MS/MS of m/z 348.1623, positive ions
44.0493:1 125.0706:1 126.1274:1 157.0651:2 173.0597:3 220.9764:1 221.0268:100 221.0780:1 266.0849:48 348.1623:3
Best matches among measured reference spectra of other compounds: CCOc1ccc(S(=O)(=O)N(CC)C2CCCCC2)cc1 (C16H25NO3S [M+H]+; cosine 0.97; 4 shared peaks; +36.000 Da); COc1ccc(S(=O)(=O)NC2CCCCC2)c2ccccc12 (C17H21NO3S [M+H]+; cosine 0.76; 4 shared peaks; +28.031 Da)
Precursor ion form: [M+H]+
Candidate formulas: C19H25NO3S (-1.4 ppm), C13H24F3NO6 (-1.6 ppm), C10H27FN5O3PS (-1.7 ppm), C10H24F2N5O4P (+4.7 ppm); 25 CHNOPSFCl formulas within 5 ppm
Formula: C19H25NO3S
What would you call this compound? N-cyclohexyl-N-ethyl-4-methoxynaphthalene-1-sulfonamide
Q: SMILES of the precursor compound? CCN(C1CCCCC1)S(=O)(=O)c1ccc(OC)c2ccccc12
Which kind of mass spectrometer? Orbitrap ID-X
Energy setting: 15% (normalized)
